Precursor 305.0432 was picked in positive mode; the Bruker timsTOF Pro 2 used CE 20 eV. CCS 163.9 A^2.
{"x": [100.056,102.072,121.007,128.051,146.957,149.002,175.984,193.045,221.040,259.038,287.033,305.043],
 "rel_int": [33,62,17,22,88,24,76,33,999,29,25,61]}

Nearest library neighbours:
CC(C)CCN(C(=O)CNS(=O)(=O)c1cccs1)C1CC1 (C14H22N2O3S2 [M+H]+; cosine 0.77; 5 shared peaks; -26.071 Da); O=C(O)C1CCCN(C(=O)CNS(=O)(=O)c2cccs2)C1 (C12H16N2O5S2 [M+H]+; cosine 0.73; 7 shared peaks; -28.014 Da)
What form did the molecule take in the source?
[M+H]+
Which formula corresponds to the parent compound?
C11H13FN2O3S2
Identify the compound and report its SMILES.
O=C(CNS(=O)(=O)c1cccs1)N1CCC=C(F)C1
